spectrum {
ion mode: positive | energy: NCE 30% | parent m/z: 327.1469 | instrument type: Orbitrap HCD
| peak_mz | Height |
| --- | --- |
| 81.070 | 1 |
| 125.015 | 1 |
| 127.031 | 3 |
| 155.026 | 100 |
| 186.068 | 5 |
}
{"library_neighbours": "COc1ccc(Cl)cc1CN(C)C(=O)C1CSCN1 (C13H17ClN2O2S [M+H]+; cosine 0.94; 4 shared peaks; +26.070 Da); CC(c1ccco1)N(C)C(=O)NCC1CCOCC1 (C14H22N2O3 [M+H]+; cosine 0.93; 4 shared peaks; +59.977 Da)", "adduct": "[M+H]+", "neutral_mass": "326.1397", "formula": "C16H23ClN2O3", "fragments": "186.068 C9H13ClNO+; 155.026 C8H8ClO+", "smiles": "COc1ccc(Cl)cc1CN(C)C(=O)NC1CCCOCC1"}
